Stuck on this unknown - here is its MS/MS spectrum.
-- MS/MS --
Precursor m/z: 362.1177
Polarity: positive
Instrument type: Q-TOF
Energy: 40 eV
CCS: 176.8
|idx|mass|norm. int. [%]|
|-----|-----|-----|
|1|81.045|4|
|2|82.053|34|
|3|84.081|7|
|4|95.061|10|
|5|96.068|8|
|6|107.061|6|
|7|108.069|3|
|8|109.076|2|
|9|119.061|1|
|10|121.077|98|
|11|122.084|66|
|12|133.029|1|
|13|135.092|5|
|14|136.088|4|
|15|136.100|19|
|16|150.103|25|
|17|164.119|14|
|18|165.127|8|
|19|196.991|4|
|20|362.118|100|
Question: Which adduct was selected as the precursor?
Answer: [M+H]+
Question: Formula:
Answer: C17H19N3O4S
Question: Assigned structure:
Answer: CN(CC1CCc2nccn2C1)S(=O)(=O)c1ccc2c(c1)C(=O)OC2
